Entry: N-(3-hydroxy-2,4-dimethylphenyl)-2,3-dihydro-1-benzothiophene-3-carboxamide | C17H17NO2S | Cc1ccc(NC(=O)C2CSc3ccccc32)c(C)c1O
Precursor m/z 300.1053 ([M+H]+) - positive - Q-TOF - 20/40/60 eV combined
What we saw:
strong (>30%): 135.027 [C8H7S+] 91.055 [C7H7+]
medium (5-30%): 138.092 [C8H12NO+]
weak (<5%): 300.105 [C17H18NO2S+] 123.068 [C7H9NO+] 121.065 [C8H9O+]
CCS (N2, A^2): 245.3
